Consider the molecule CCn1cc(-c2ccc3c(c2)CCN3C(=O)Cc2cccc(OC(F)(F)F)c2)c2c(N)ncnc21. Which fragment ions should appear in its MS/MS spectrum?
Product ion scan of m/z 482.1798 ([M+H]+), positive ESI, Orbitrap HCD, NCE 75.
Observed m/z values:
                  Ion m/z    relative abundance (%)
---------------------------------------------------
                  109.045                         6
                  175.037                        27
                  181.076                         3
                  197.095                         9
                  208.087                        16
                  223.099                         6
                  224.106                        19
                  233.083                         3
                  234.092                         3
                  235.099                         4
                  236.119                         4
                  237.114                         4
                  250.109                        14
                  251.119                        12
                  252.137                        86
                  263.130                         5
                  278.141                       100
                  279.148                         3
                  280.157                        13
                  284.128                         5
